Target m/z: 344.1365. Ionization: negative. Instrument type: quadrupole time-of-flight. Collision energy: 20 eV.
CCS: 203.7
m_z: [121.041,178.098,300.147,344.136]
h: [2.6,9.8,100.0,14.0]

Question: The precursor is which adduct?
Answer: [M-H]-
Question: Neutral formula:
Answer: C16H19N5O4
Question: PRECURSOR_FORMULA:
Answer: C16H18N5O4-
Question: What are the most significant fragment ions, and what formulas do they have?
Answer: 300.147 C15H18N5O2-; 178.098 C9H12N3O-
Question: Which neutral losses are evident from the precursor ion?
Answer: CO2 (carbon dioxide) to 300.147
Question: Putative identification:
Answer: 6-{2-[5-(methoxymethyl)-1H-1,2,4-triazol-3-yl]piperidine-1-carbonyl}pyridine-3-carboxylic acid
Question: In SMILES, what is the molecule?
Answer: C1(c2n[nH]c(COC)n2)CCCCN1C(=O)c1ccc(C(=O)O)cn1
